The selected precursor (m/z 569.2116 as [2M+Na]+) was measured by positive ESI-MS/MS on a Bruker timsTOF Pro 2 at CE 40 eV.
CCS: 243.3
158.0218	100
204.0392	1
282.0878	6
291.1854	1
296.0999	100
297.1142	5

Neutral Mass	273.1113
Formula	C14H15N3O3
Fragments	296.0999 C14H15N3NaO3+; 158.0218 C7H5NNaO2+
Smiles	COc1ccc(C)nc1NC(=O)c1ccc(C)[nH]c1=O
